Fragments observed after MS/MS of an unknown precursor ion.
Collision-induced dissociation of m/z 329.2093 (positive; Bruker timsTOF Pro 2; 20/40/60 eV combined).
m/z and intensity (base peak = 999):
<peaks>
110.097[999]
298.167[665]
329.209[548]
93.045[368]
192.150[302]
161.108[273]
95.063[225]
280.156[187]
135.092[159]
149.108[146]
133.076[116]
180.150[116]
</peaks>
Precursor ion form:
[M+H]+
Molecular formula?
C17H24N6O
Identify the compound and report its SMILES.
Cc1ccnc(C(=O)NCC2CCCN(C)C2c2ccnn2C)n1
